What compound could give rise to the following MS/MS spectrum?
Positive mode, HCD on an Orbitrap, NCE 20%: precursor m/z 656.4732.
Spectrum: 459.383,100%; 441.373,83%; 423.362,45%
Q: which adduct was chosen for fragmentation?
[M+NH4]+
What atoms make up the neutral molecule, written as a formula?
C36H62O9
Name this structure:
Mogroside I E1
Enter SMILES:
CC(CCC(O)C(C)(C)O)C1CCC2(C)C3CC=C4C(CCC(OC5OC(CO)C(O)C(O)C5O)C4(C)C)C3(C)C(O)CC12C
